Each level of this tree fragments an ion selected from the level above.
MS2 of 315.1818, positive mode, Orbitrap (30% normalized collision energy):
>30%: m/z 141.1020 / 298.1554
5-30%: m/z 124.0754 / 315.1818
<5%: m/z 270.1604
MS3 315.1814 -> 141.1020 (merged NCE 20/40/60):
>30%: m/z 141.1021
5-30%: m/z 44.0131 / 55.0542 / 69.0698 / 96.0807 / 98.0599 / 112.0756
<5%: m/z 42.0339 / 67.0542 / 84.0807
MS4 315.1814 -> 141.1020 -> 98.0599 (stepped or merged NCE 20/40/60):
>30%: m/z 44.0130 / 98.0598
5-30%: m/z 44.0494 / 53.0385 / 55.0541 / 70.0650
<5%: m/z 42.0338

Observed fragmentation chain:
C17H23N4O2+ -(C10H10N2O)-> C7H13N2O+ -(C2H5N)-> C5H8NO+
Question: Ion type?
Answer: [M+H]+
Question: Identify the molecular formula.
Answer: C17H22N4O2
Question: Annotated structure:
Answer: NC(=O)C1CCN(CC(=O)N2N=CCC2c2ccccc2)CC1
